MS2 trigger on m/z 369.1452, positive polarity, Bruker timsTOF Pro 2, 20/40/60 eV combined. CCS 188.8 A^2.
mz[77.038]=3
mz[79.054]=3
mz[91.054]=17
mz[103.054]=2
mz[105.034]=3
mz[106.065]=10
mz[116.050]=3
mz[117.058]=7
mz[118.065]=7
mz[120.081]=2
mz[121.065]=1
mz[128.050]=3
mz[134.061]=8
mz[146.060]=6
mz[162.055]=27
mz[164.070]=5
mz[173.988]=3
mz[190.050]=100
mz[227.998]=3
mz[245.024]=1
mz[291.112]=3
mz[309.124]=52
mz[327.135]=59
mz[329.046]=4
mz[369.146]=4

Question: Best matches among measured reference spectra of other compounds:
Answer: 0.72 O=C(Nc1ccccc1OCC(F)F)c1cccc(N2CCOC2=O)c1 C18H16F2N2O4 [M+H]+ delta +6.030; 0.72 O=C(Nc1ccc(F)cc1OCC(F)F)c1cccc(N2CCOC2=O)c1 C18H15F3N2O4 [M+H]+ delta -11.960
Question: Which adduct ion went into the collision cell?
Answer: [M+H]+
Question: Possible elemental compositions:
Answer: C13H26ClN4O4P (-0.3 ppm), C20H20N2O5 (+1.9 ppm), C19H23F2O3P (+7.2 ppm), C17H30ClFOS2 (-8.5 ppm); 101 CHNOPSFCl formulas within 10 ppm
Question: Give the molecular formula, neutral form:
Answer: C20H20N2O5
Question: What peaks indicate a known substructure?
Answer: 91.054 = benzyl/tropylium
Question: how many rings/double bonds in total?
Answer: 12
Question: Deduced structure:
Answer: CC(=O)OCCc1cccc(NC(=O)c2cccc(N3CCOC3=O)c2)c1
